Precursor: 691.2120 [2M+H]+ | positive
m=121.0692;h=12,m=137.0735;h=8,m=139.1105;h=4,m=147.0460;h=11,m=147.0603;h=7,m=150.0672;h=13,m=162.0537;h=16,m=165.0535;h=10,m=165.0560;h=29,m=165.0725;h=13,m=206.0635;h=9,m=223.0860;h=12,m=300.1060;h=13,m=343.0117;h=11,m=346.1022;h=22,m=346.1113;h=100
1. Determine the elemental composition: C18H16FNO5
2. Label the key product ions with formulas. 165.0535 C9H9O3+; 162.0537 C9H8NO2+; 150.0672 C9H10O2+
3. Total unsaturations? 11
4. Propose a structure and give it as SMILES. c1cc(F)c2c(c1)CC(C(=O)NCc1cccc(OCC(=O)O)c1)O2
5. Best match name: 2-(3-{[(7-fluoro-2,3-dihydro-1-benzofuran-2-yl)formamido]methyl}phenoxy)acetic acid
6. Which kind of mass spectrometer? Bruker timsTOF Pro 2
7. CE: stepped 20/40/60 eV
8. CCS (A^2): 242.8
